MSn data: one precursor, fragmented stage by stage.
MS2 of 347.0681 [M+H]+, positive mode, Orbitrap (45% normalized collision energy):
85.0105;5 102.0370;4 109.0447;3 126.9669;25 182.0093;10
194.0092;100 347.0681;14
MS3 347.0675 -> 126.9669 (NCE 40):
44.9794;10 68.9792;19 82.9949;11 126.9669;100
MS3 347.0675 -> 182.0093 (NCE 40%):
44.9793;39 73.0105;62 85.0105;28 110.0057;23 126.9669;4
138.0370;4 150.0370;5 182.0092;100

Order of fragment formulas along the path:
C17H16FN2OS2+ -(C9H8FNO)-> C8H8NS2+
formula	C17H15FN2OS2
smiles	Cc1nc(-c2cccs2)sc1CNC(=O)Cc1ccccc1F
